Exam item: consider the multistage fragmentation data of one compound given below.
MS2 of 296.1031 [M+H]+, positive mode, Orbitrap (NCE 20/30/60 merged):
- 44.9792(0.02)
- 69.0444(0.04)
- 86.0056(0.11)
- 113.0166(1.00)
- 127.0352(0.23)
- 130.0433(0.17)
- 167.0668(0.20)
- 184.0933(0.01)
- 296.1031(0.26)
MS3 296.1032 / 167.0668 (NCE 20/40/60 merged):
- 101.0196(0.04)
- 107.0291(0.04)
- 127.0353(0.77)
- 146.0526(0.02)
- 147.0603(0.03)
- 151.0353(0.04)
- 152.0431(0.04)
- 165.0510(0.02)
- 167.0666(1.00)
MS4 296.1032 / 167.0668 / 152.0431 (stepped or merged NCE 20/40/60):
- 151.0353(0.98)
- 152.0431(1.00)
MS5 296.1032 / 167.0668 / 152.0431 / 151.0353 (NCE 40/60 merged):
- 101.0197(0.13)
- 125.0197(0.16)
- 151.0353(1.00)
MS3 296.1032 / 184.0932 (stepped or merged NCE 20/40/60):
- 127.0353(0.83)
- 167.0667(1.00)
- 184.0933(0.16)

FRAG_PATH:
C14H16F2N3S+, minus C4H7N3S gives C10H9F2+, minus CH3 gives C9H6F2+, minus H gives C9H5F2+
Q: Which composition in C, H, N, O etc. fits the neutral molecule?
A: C14H15F2N3S
Q: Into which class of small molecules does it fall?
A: Benzenoids / Tetralins
Q: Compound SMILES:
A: NCc1c[nH]c(=S)n1C1CCc2c(F)cc(F)cc2C1
Q: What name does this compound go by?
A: Nepicastat
